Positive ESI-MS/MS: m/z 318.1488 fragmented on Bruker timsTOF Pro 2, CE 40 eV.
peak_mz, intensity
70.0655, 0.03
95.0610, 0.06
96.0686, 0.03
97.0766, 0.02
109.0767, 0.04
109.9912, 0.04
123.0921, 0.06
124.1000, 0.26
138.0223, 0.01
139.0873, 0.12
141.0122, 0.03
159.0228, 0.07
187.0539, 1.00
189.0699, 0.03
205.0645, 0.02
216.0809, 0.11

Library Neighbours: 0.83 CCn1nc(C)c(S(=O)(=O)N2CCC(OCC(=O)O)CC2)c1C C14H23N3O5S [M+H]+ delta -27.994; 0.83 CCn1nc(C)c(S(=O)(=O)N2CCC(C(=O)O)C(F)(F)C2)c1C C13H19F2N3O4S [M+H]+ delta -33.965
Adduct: [M+H]+
Neutral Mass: 317.1409
Formula: C13H23N3O4S
Smiles: CCOC(=O)C(C)CNS(=O)(=O)c1c(C)nn(CC)c1C
